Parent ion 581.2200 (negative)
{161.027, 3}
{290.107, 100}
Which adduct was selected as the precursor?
[2M-H]-
Elemental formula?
C12H21NO5S
Identify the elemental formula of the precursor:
C24H41N2O10S2-
Annotate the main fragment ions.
290.107 C12H20NO5S-; 161.027 C6H9O3S-
Assigned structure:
C(C)(C)(C)S(=O)(=O)CC(=O)N1CCC(C(=O)O)CC1
Identify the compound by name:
1-[2-(2-methylpropane-2-sulfonyl)acetyl]piperidine-4-carboxylic acid
Which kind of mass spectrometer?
Bruker timsTOF Pro 2
Energy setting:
20 eV
Collision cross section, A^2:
240.2
